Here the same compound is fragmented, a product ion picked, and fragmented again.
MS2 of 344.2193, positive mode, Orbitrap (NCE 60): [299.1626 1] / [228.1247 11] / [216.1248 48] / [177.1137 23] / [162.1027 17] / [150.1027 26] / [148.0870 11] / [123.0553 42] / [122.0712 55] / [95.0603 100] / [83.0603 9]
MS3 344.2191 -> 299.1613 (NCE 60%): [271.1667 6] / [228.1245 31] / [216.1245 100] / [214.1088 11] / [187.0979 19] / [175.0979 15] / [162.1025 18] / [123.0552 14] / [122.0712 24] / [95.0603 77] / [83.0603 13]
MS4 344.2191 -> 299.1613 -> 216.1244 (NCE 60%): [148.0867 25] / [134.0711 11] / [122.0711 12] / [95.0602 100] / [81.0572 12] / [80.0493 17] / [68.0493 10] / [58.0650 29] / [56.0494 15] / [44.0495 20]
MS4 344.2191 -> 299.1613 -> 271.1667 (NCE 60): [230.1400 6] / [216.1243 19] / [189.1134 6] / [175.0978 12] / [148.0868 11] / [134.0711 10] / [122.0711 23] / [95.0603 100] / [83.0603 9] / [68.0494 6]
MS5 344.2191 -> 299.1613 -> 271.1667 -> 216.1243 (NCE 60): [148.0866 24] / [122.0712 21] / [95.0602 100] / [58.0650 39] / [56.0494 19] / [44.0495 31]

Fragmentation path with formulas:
C17H26N7O+ -(C2H7N)-> C15H19N6O+ -(C4H5NO)-> C11H14N5+
C17H26N7O+ -(C2H7N)-> C15H19N6O+ -(CO)-> C14H19N6+ -(C3H5N)-> C11H14N5+
Which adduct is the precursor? [M+H]+
Candidate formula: C17H25N7O
Enter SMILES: CN(C)C(C(=O)N1CCCC(c2ccnc(N)n2)C1)c1cncn1C
